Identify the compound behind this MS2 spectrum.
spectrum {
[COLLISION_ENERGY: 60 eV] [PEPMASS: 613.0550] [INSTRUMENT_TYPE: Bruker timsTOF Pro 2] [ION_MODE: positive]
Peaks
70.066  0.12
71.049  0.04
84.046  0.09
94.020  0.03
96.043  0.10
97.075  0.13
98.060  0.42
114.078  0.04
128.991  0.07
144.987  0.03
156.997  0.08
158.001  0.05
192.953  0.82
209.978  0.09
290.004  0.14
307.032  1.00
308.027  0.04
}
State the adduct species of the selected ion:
[2M+H]+
Assign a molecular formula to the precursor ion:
C22H25Cl2F2N4O6S2+
Fragment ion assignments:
98.060 C5H8NO+, 97.075 C5H9N2+, 96.043 C5H6NO+, 84.046 C4H6NO+, 70.066 C4H8N+
Annotate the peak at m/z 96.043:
C5H6NO+
Suggest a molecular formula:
C11H12ClFN2O3S
Which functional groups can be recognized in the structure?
lactam; sulfonamide; benzene ring; aryl fluoride; aryl chloride
Structure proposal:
c1(S(=O)(=O)NC2CCC(=O)NC2)cc(Cl)ccc1F
Name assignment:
5-chloro-2-fluoro-N-(6-oxopiperidin-3-yl)benzene-1-sulfonamide
